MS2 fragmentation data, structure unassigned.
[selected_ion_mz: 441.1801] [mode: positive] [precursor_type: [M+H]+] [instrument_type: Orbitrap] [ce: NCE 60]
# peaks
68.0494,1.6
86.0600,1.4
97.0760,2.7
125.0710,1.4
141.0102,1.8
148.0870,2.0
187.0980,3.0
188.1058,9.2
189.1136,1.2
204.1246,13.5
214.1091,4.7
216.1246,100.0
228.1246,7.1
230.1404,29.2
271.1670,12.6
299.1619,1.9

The [M+H]+ assignment implies a neutral mass of 441.1801 - 1.0073 = 440.1728 Da.
Mass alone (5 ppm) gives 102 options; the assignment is C22H25ClN6O2, error +0.2 ppm, RDBE 13.
Product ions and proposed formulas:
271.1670 C14H19N6+, loss of C8H7ClO2
230.1404 C12H16N5+, loss of C10H10ClNO2
228.1246 C12H14N5+, loss of C10H12ClNO2
216.1246 C11H14N5+, loss of C11H12ClNO2
214.1091 C11H12N5+, loss of C11H14ClNO2
204.1246 C10H14N5+, loss of C12H12ClNO2
187.0980 C10H11N4+, loss of C12H15ClN2O2
Here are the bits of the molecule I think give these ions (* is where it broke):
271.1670 *N1CCN(c2cc(-n3nc(C)cc3C)nc(C)n2)CC1
204.1246 *N(*)c1cc(-n2nc(C)cc2C)nc(C)n1
187.0980 *c1cc(-n2nc(C)cc2C)nc(C)n1
Structure: C1CN(c2cc(-n3nc(C)cc3C)nc(C)n2)CCN1C(=O)COc1ccc(Cl)cc1 (C22H25ClN6O2).
